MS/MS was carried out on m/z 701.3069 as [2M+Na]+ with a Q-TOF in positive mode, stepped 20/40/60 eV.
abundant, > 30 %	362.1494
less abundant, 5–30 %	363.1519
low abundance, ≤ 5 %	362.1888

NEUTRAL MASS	339.1583
FORMULA	C19H21N3O3
RDBE	11
